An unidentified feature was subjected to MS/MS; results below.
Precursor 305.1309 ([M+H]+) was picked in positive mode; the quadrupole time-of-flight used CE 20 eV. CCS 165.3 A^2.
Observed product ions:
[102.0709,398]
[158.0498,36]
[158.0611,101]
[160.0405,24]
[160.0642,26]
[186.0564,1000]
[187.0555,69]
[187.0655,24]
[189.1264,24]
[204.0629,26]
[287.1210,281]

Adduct [M+H]+ -> M = 305.1309 - 1.0073 = 304.1236 Da
Formula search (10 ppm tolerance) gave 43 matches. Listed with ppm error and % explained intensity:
C13H18F2N2O4 +0.5 ppm, 98%
C9H17FN8OS +2.0 ppm, 99%
C16H17FN2O3 +4.3 ppm, 100%
C13H21FN2O3S -6.8 ppm, 94%
C11H15F3N6O -7.6 ppm, 94%
Fragments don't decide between C16H17FN2O3 and C9H17FN8OS here. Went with C16H17FN2O3 (+4.3 ppm, RDBE 9).
Identify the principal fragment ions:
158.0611 C7H9FNO2+, loss of C9H9NO
102.0709 C5H9FN+, loss of C11H9NO3
Our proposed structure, O=C(Cn1ccc2ccccc2c1=O)N1CC(F)CC1CO, matches the formula C16H17FN2O3.
